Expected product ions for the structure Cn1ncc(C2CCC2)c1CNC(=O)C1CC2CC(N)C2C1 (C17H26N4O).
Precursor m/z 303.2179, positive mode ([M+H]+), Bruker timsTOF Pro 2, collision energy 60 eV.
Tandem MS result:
LARGE, > 30 %: 121.0746 [C7H9N2+]. MEDIUM, 5–30 %: 109.0295, 119.0454 [C6H5N3+].
